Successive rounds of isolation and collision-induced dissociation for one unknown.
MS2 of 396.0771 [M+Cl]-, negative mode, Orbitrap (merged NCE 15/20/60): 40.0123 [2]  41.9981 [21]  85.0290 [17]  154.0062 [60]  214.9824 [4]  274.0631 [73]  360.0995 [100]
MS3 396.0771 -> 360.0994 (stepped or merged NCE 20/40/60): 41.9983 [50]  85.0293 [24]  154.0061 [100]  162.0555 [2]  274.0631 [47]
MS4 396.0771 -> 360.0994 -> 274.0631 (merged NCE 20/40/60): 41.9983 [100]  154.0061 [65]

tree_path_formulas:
C19H20Cl2NO4- -(ClH)-> C19H19ClNO4- -(C4H6O2)-> C15H13ClNO2-
Top-ranked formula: C19H20ClNO4. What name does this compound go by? bezafibrate. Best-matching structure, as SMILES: CC(C)(Oc1ccc(CCNC(=O)c2ccc(Cl)cc2)cc1)C(=O)O.
